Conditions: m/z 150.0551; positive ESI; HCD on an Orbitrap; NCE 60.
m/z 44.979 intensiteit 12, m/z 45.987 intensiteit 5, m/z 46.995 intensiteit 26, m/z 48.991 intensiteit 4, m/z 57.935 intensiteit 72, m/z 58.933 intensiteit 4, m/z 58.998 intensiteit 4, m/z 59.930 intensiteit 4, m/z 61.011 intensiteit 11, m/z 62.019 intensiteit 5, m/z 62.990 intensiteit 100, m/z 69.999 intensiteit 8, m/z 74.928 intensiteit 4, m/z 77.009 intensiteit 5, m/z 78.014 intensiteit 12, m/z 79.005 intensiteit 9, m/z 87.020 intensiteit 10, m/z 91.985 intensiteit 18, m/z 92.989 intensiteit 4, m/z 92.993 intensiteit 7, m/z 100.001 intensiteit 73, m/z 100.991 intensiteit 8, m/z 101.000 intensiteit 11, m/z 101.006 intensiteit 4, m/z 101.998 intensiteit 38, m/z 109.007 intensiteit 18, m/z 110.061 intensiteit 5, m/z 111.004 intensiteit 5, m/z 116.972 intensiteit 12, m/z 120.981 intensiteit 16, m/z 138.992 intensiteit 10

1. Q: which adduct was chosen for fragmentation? [M+H-H2O]+
2. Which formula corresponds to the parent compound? C8H9NO3
3. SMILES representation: Cc1cccn(CC(=O)O)c1=O
